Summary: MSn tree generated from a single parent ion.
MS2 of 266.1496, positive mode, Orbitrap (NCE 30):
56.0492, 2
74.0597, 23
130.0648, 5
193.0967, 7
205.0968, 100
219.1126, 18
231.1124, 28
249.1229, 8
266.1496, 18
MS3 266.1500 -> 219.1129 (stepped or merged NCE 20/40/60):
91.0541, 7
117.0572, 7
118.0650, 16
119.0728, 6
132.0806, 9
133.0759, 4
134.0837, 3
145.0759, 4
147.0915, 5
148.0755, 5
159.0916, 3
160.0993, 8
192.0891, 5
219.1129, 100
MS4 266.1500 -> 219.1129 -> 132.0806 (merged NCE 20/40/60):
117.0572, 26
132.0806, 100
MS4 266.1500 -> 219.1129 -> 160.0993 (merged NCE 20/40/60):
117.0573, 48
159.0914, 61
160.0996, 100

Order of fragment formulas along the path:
C13H20N3O3+ -(CH5NO)-> C12H15N2O2+ -(C3H5NO2)-> C9H10N+
C13H20N3O3+ -(CH5NO)-> C12H15N2O2+ -(C2H3O2)-> C10H12N2+
ADDUCT: [M+H]+
FORMULA: C13H19N3O3
SMILES: NCC(O)CNc1ccc(N2CCOCC2=O)cc1
NAME: 4-[4-[[(2S)-3-amino-2-hydroxypropyl]amino]phenyl]morpholin-3-one
